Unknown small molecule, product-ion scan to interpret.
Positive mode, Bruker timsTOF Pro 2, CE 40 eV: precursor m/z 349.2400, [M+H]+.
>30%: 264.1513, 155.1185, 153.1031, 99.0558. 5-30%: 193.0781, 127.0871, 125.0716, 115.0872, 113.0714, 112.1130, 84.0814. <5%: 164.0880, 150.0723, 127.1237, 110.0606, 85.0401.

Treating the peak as [M+H]+ leaves a neutral of 349.2400 - 1.0073 = 348.2327 Da.
My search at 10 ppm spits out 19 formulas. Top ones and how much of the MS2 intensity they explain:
C19H29FN4O +0.5 ppm, 84%
C16H30F2N4O2 -2.8 ppm, 80%
C17H34FN2O2P -4.2 ppm, 80%
C11H28N10O3 -5.3 ppm, 80%
C14H32N6O2S +5.7 ppm, 80%
Formula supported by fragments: C19H29FN4O, +0.5 ppm, RDBE 7.
The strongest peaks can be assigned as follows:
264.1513 C14H19FN3O+, loss of C5H11N
155.1185 C8H15N2O+, loss of C11H15FN2
153.1031 C8H13N2O+, loss of C11H17FN2
125.0716 C6H9N2O+, loss of C13H21FN2
115.0872 C5H11N2O+, loss of C14H19FN2
113.0714 C5H9N2O+, loss of C14H21FN2
112.1130 C7H14N+, loss of C12H16FN3O
99.0558 C4H7N2O+, loss of C15H23FN2
84.0814 C5H10N+, loss of C14H20FN3O; tetrahydropyridinium (piperidine type)
Fragment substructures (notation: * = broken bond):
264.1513 *CCNC(=O)N1CCC(Nc2ccccc2F)CC1
155.1185 *C(=O)NCCN(CC)C1CC1
153.1031 *C(=O)NCCN(CC)C1CC1
115.0872 *C(=O)NCCN(*)CC
Verdict: CCN(CCNC(=O)N1CCC(Nc2ccccc2F)CC1)C1CC1 (formula C19H29FN4O).
